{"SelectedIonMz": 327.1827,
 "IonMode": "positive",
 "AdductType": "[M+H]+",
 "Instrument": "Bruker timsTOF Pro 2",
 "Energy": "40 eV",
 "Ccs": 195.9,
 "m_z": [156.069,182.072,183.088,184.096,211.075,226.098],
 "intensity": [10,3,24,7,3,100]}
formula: C18H22N4O2
name: 3-methyl-N-{1-[4-(pyrimidin-5-yl)phenyl]ethyl}morpholine-4-carboxamide
smiles: CC(NC(=O)N1CCOCC1C)c1ccc(-c2cncnc2)cc1
